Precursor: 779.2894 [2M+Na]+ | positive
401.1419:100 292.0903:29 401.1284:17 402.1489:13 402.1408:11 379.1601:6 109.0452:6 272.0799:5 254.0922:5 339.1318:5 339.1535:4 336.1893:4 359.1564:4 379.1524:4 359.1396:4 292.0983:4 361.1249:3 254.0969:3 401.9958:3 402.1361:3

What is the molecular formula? C18H20F2N4O3
Q: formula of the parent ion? C36H40F4N8NaO6+
Please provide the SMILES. Cc1ccc(NC(=O)c2cnn(C)c2C(F)F)cc1C(=O)N1CCOCC1
Instrument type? Bruker timsTOF Pro 2
CE: 60 eV
CCS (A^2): 267.1
